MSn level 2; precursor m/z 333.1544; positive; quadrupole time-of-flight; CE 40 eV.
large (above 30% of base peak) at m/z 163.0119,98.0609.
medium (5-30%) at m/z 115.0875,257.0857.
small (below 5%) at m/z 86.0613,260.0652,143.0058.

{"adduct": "[M+H]+", "formula": "C14H19F3N4O2", "smiles": "CC(C)(C)n1ncc(C(=O)N2CCC(C(N)=O)C2)c1C(F)(F)F"}
